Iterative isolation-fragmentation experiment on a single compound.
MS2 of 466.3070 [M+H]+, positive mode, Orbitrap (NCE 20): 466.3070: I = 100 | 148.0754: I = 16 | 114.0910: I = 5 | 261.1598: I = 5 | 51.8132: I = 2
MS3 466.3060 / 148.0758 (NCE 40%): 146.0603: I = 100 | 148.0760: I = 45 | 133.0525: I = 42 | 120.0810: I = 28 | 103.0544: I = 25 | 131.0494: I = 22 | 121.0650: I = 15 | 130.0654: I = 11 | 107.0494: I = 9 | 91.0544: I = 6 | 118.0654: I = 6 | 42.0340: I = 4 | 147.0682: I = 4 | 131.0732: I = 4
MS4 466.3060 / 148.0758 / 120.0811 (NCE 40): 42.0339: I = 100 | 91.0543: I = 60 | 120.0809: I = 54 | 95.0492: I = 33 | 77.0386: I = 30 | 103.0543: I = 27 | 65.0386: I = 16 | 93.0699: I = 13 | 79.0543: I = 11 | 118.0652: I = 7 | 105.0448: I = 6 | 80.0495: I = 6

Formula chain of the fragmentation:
C28H40N3O3+, minus C19H30N2O2 gives C9H10NO+, minus CO gives C8H10N+
{"formula": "C28H39N3O3", "class": "Piperidines / Phenylpiperidines", "smiles": "CC(C)C(CN1CCC(C)(c2cccc(O)c2)C(C)C1)NC(=O)C1Cc2ccc(O)cc2CN1", "name": "JDTic"}
